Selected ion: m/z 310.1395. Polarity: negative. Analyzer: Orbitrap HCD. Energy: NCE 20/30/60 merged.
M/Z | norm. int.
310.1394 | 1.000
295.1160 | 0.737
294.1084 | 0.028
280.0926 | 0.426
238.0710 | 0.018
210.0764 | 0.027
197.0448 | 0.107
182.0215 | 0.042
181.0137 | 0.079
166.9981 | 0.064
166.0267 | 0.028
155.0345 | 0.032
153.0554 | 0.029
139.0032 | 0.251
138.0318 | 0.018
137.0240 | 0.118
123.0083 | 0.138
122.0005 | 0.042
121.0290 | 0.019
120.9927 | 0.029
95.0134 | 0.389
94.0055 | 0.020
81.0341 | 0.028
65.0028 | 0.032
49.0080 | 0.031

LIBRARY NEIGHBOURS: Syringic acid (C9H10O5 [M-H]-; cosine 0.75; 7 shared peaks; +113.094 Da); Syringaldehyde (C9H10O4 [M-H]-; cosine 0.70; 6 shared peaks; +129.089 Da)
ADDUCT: [M-H]-
NEUTRAL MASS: 311.1481
FORMULA: C14H21N3O5
FRAGMENTS: 295.1160 C13H17N3O5-; 280.0926 C12H14N3O5-; 197.0448 C9H9O5-; 181.0137 C8H5O5-; 155.0345 C7H7O4-; 137.0240 C7H5O3-; 65.0028 C4HO-
RDBE: 6
CLASS: Benzene and substituted derivatives / Benzoic acids and derivatives
SMILES: COc1cc(C(=O)OCCCCN=C(N)N)cc(OC)c1O
NAME: Leonurine
MAIN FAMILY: Lamiaceae
